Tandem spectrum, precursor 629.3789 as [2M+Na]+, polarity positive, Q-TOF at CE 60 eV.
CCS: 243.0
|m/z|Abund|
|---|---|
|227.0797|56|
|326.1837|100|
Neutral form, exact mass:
303.1947
Which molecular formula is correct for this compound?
C17H25N3O2
Can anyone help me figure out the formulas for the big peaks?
326.1837 C17H25N3NaO2+, 227.0797 C11H12N2NaO2+
Q: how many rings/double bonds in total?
7
Elucidated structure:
CC(=O)Nc1cccc(C(C)NC(=O)N2CCCCCC2)c1
